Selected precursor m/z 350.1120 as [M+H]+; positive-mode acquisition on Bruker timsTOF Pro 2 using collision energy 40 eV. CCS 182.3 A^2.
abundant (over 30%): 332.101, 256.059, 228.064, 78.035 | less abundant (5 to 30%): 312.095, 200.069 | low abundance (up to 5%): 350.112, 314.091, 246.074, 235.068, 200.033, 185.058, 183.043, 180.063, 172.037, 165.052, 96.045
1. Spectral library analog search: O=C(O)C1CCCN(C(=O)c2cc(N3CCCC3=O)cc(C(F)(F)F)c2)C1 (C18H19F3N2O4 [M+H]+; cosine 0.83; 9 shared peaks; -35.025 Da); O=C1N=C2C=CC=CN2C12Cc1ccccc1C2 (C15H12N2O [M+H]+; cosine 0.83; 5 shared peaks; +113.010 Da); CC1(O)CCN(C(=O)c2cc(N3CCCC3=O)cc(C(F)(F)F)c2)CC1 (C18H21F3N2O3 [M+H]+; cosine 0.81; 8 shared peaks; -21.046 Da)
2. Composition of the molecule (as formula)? C17H14F3N3O2
3. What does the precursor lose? H2O (water) to 332.101
4. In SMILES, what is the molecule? O=C(Nc1ccccn1)c1cc(N2CCCC2=O)cc(C(F)(F)F)c1
